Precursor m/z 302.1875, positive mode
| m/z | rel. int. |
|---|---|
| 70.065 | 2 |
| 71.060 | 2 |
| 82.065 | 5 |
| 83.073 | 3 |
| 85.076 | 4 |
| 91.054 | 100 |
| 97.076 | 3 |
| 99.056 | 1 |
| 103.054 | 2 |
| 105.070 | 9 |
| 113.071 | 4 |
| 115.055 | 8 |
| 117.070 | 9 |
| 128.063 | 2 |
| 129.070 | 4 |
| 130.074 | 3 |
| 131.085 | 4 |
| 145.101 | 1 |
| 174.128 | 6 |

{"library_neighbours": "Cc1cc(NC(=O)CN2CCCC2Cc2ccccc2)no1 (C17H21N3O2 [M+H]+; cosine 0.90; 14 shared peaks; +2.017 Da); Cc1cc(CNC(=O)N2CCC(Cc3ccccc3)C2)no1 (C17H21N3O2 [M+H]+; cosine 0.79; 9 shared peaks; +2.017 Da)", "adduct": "[M+H]+", "neutral_mass": "301.1790", "formula": "C17H23N3O2", "fragments": "174.128 C12H16N+; 117.070 C9H9+; 115.055 C9H7+; 105.070 C8H9+; 91.054 C7H7+", "smiles": "C1CCC(Cc2ccccc2)N1CC(=O)N1CCNC(=O)C1", "instrument": "Bruker timsTOF Pro 2", "collision_energy": "60 eV"}
